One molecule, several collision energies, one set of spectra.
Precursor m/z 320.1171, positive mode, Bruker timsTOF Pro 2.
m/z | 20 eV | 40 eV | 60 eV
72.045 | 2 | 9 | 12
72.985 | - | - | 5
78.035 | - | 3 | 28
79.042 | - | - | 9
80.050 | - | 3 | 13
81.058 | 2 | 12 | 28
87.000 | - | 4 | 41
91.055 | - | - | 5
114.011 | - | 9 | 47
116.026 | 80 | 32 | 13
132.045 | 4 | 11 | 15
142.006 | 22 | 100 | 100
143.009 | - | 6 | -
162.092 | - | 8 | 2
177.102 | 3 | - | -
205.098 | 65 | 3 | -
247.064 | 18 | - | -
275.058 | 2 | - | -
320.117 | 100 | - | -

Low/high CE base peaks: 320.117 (C16H19ClN3O2+) / 142.006 (C6H5ClNO+).
1. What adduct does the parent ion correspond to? [M+H]+
2. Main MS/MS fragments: 247.064 C13H12ClN2O+, 205.098 C11H13N2O2+, 142.006 C6H5ClNO+, 132.045 C8H6NO+, 116.026 C5H7ClN+, 114.011 C5H5ClN+, 81.058 C5H7N+, 80.050 C5H6N+
3. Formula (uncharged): C16H18ClN3O2
4. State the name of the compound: 4-chloro-N-{4-[(dimethylcarbamoyl)methyl]phenyl}-1-methyl-1H-pyrrole-2-carboxamide
5. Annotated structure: c1(NC(=O)c2cc(Cl)cn2C)ccc(CC(=O)N(C)C)cc1
